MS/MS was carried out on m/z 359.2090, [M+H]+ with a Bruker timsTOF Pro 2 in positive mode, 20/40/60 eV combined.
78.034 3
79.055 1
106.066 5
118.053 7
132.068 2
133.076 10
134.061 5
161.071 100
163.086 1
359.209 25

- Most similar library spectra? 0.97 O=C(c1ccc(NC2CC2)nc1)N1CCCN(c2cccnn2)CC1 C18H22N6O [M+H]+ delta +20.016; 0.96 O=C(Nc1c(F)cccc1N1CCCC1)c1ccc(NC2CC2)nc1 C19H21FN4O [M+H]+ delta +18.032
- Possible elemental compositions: C18H31ClN2O3 (-1.7 ppm), C19H26N4O3 (+3.4 ppm), C16H30ClF3N2O (+5.2 ppm), C24H26N2O (-7.8 ppm); 43 CHNOPSFCl formulas within 10 ppm
- So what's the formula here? C19H26N4O3
- Structure, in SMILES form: NC(=O)C1CCC(C2CCN(C(=O)c3ccc(NC4CC4)nc3)CC2)O1
